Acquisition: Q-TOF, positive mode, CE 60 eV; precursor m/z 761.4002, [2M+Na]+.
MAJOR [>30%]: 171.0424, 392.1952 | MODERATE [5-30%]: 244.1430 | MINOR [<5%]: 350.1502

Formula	C21H27N3O3
Fragments	392.1952 C21H27N3NaO3+, 244.1430 C12H19N3NaO+, 171.0424 C9H8NaO2+
Smiles	C(C)c1ccc(O)c(C(=O)N2CC3CCCC3(c3nc(C(C)C)no3)C2)c1
